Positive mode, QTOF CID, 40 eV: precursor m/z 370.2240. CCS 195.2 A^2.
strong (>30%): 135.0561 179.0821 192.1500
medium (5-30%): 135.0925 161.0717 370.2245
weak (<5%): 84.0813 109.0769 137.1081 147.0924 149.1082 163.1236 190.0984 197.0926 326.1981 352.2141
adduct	[M+H]+
formula	C20H27N5O2
smiles	Cc1cc(N)ncc1C1CCN(C(=O)c2n[nH]c3c2CC(C)OC3C)CC1
